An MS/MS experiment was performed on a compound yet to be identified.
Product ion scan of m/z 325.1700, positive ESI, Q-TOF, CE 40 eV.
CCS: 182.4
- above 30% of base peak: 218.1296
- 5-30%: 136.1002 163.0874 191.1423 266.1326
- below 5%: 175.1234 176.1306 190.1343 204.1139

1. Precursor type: [M+H]+
2. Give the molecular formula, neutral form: C15H24N4O2S
3. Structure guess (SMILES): CNC(=O)C(CCSC)NC(=O)c1cnc2n1CCC(C)C2
4. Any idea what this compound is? (2S)-N-methyl-2-({7-methyl-5H,6H,7H,8H-imidazo[1,2-a]pyridin-3-yl}formamido)-4-(methylsulfanyl)butanamide
